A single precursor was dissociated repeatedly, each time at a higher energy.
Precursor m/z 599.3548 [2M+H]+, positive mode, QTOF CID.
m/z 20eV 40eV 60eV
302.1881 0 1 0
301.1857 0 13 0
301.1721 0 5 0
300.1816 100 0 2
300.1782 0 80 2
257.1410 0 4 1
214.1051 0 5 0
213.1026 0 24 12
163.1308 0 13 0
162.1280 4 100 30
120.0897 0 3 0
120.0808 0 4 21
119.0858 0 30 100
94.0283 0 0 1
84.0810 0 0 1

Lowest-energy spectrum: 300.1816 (C16H22N5O+) on top. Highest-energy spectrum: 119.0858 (C9H11+) on top.
fragments: 300.1816 C16H22N5O+; 162.1280 C11H16N+; 119.0858 C9H11+
formula: C16H21N5O
smiles: Cc1ccc(C)c(CN(C)Cc2nnc3n2CCNC3=O)c1
